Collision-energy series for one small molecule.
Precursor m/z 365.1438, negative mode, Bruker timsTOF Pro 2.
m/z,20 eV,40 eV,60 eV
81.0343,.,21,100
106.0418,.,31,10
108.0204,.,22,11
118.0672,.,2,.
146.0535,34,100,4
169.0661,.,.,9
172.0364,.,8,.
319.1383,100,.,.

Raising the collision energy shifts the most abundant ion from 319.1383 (C16H17F2N4O-) to 81.0343 (C5H5O-).
adduct	[M+HCOO]-
fragments	319.1383 C16H17F2N4O-, 146.0535 C5H6F2N3-, 108.0204 C4H2N3O-, 81.0343 C5H5O-
formula	C16H18F2N4O
smiles	O=C(Nc1cnn(CC(F)F)c1)NC1(c2ccccc2)CCC1
